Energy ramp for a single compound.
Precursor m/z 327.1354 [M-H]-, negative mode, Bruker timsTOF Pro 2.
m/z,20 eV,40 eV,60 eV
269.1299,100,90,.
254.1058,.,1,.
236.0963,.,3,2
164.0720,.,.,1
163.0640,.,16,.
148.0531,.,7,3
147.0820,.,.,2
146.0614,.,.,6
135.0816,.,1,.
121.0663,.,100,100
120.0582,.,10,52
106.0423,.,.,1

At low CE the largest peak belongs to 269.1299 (C16H17N2O2-); by high CE, 121.0663 (C8H9O-) is largest.
FRAGMENTS: 269.1299 C16H17N2O2-, 163.0640 C9H9NO2-, 121.0663 C8H9O-, 120.0582 C8H8O-
FORMULA: C18H20N2O4
SMILES: Cc1cc(C(=O)NC(C)c2cccnc2)cc(C)c1OCC(=O)O
